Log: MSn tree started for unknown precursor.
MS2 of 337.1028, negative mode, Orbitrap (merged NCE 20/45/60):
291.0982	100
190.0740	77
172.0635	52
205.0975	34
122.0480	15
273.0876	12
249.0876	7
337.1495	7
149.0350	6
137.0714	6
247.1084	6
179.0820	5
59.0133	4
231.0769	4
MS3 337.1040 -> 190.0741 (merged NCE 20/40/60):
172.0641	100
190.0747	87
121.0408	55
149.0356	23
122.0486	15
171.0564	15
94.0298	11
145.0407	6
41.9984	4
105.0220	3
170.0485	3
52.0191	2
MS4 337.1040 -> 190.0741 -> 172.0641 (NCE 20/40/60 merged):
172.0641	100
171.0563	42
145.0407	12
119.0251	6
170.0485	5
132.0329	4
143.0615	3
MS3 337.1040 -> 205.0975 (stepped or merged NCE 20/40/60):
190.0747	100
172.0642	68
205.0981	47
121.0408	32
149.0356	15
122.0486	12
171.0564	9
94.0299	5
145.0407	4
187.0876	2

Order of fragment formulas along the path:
C15H17N2O7- -(C5H7O5)-> C10H10N2O2- -(H2O)-> C10H8N2O-
C15H17N2O7- -(C4H4O5)-> C11H13N2O2-
{"adduct": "[M+HCOO]-", "formula": "C14H16N2O5", "smiles": "C1(C(=O)O)CC1C(=O)Nc1cc(OC)ccc1NC(C)=O"}
